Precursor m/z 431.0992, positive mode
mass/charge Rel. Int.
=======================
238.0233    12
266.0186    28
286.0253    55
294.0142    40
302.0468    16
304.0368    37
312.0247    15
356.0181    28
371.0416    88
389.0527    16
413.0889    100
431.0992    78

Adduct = [M+H]+
Formula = C17H17F3N4O4S
Neutral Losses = H2O (water) to 413.0889, C3H6 (propene) to 389.0527
Smiles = C(C)(C)n1c(=O)n(C)c(=O)c2c(C(=O)O)c(Cc3c(C(F)(F)F)n[nH]c3C)sc21
Instrument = Orbitrap ID-X
Collision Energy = NCE 20/30/60 merged
